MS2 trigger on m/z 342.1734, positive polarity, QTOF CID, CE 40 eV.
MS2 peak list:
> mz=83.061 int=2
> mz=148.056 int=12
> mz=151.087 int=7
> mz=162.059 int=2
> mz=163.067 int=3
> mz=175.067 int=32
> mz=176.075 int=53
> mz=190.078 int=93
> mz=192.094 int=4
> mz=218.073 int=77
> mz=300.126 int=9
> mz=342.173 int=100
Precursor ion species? [M+H]+. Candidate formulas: C18H20FN5O (+2.7 ppm), C17H24FNO5 (+6.7 ppm), C12H25ClFN5O3 (+9.2 ppm); 37 CHNOPSFCl formulas within 10 ppm. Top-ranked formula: C18H20FN5O. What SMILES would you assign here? Cc1n[nH]c(C(C)C)c1C(=O)NCc1ccc(-n2ccnc2)c(F)c1. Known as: N-{[3-fluoro-4-(1H-imidazol-1-yl)phenyl]methyl}-3-methyl-5-(propan-2-yl)-1H-pyrazole-4-carboxamide.
